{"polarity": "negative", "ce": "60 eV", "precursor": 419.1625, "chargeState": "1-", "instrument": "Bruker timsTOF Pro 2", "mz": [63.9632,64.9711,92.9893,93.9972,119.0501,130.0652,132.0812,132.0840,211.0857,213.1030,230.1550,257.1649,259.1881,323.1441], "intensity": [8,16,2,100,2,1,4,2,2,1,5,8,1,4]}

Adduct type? [M-H]-
What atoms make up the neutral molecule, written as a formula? C19H27F3N2O3S
Q: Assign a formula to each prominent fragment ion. 323.1441 C16H23N2O3S-; 230.1550 C15H20NO-; 132.0812 C9H10N-; 93.9972 CH4NO2S-; 64.9711 HO2S-; 63.9632 O2S-
Which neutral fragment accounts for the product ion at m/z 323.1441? C3H3F3
Inferred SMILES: CNS(=O)(=O)c1cc(C(=O)N(CCC(F)(F)F)C2CCCCC2)cc(C)c1C
Record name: N-cyclohexyl-3,4-dimethyl-5-(methylsulfamoyl)-N-(3,3,3-trifluoropropyl)benzamide
